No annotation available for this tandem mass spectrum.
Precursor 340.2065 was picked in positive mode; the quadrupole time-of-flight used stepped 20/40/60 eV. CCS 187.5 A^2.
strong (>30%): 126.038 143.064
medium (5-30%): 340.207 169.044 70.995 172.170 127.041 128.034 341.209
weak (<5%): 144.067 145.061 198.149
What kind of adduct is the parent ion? [M+H]+
Chemical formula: C17H29N3O2S
Annotated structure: O1CCCC(CNC(=O)NCc2csc(CC)n2)C1C(C)(C)C
What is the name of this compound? 1-[(2-tert-butyloxan-3-yl)methyl]-3-[(2-ethyl-1,3-thiazol-4-yl)methyl]urea
